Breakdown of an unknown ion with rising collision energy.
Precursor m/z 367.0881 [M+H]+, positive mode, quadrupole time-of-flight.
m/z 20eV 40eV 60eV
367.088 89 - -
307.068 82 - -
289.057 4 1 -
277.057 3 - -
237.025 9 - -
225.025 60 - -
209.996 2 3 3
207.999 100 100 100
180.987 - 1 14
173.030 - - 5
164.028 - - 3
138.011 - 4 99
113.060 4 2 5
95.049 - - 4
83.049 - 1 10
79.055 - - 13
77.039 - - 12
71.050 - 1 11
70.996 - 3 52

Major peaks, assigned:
307.068 C15H16ClN2OS+, 225.025 C10H10ClN2S+, 207.999 C10H7ClNS+, 79.055 C6H7+, 77.039 C6H5+, 71.050 C4H7O+
Which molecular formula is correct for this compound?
C17H19ClN2O3S
Enter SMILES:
O=C(O)CC1(NCc2csc(-c3ccc(Cl)cc3)n2)CCOCC1
